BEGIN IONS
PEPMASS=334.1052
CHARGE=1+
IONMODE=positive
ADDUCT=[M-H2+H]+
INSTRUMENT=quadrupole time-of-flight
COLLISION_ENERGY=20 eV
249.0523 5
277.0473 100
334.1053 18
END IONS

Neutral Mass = 335.1149
Precursor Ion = C15H17ClN5O2+
Fragments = 277.0473 C12H10ClN4O2+, 249.0523 C11H10ClN4O+
Formula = C15H18ClN5O2
Rdbe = 9
Smiles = C1(Oc2cnccc2CNC(=O)Cn2cc(Cl)cn2)CCNC1
